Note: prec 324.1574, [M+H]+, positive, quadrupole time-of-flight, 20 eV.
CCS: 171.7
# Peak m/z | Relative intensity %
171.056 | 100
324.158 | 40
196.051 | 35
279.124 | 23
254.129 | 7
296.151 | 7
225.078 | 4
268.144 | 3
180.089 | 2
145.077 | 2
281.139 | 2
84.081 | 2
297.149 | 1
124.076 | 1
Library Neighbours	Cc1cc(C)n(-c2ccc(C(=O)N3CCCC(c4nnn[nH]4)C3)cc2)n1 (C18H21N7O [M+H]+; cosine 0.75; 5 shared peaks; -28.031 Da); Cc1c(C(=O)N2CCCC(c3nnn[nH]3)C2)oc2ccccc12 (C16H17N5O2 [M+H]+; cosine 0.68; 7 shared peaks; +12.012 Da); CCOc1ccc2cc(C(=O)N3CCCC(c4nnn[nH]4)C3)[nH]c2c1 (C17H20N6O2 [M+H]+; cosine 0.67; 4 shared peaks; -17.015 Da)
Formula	C16H17N7O
Precursor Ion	C16H18N7O+
Smiles	O=C(c1ccnn1-c1ccccc1)N1CCCC(c2nnn[nH]2)C1
